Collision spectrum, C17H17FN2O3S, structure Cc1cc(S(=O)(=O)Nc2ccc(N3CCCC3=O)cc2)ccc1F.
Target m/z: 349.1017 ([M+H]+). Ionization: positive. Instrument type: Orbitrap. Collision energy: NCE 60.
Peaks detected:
BIG PEAKS (over 30%): 69.0331 [C4H5O+], 107.0600 [C6H7N2+], 132.0805 [C9H10N+], 175.0865 [C10H11N2O+]
MID-SIZE PEAKS (5 to 30%): 105.0695, 117.0570 [C8H7N+], 147.0915 [C9H11N2+], 148.0993 [C9H12N2+]
